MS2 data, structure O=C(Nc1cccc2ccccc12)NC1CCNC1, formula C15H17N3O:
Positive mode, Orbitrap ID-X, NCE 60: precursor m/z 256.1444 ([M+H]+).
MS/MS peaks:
M/Z:
43.0544 59.0605 68.0496 70.0653 87.0919 113.0713 115.0546 142.0658 144.0814 145.0655
RA:
2 2 4 100 28 3 7 9 6 3
annotation:
[C3H7+] [C2H7N2+] [C4H6N+] [C4H8N+] [C4H11N2+] [C5H9N2O+] - [C10H8N+] [C10H10N+] -
